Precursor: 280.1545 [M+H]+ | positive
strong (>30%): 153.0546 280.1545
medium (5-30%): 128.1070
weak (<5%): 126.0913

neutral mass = 279.1471
candidate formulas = C15H21NO4 (+0.6 ppm), C8H21N7O2S (-1.9 ppm), C8H18F5N5 (-3.6 ppm); 8 CHNOPSFCl formulas within 5 ppm
formula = C15H21NO4
fragments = 153.0546 C8H9O3+; 128.1070 C7H14NO+; 126.0913 C7H12NO+
smiles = O1CCC2C1CCCN2Cc1cc(C(=O)O)oc1CC
instrument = Orbitrap ID-X
collision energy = NCE 20
